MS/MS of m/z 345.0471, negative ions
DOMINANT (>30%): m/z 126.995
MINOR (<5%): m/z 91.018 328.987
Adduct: [M-H]-
Candidate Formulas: C17H15ClN2O2S (+0.3 ppm), C14H13ClF2N2O4 (+3.4 ppm), C18H7F5N2 (+4.2 ppm); 64 CHNOPSFCl formulas within 5 ppm
Formula: C17H15ClN2O2S
Precursor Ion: C17H14ClN2O2S-
Fragments: 126.995 C6H4ClO-
Smiles: O=C(COc1ccccc1Cl)NC(=S)N1CCc2ccccc21
Instrument: Orbitrap ID-X
Collision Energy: NCE 60
